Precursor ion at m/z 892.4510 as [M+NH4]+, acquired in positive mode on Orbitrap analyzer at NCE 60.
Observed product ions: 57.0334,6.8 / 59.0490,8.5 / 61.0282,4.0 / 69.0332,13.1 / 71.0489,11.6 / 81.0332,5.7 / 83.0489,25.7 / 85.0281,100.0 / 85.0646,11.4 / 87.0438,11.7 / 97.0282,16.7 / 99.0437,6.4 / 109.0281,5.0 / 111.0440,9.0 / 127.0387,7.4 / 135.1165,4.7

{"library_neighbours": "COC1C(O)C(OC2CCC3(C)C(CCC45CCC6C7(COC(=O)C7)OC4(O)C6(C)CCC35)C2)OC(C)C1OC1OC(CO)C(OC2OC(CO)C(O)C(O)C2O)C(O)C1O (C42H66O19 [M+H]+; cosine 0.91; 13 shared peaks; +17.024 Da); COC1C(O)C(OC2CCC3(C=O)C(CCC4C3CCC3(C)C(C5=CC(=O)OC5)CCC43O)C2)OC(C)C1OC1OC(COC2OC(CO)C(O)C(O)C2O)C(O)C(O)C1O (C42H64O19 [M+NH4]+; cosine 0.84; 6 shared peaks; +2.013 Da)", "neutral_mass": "874.4198", "formula": "C42H66O19", "fragments": "127.0387 C6H7O3+, 97.0282 C5H5O2+, 87.0438 C4H7O2+, 85.0281 C4H5O2+, 71.0489 C4H7O+, 69.0332 C4H5O+, 59.0490 C3H7O+, 57.0334 C3H5O+", "smiles": "COC1C(O)C(OC2CCC3(C)C(CCC4C3CCC35COC6(COC(=O)C6)C3CCC45O)C2)OC(C)C1OC1OC(CO)C(OC2OC(CO)C(O)C(O)C2O)C(O)C1O"}
